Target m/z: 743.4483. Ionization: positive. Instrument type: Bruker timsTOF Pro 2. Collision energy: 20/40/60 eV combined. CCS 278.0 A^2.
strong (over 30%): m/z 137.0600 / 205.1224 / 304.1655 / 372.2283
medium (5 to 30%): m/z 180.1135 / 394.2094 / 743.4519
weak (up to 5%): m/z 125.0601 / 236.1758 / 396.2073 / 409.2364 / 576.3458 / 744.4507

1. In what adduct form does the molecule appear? [2M+H]+
2. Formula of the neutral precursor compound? C21H29N3O3
3. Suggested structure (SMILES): C1(C#N)CCCCC1NC(=O)NCc1ccc(OC2CCCC2)c(OC)c1
